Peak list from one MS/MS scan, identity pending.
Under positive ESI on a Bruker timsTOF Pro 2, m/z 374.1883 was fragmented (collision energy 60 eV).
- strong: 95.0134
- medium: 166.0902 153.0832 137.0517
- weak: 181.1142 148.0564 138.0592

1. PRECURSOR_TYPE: [M+H]+
2. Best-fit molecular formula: C20H24FN3O3
3. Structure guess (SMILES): c1(C(=O)NC(C(=O)N2CCCN(C)c3ccc(F)cc32)C(C)C)ccco1
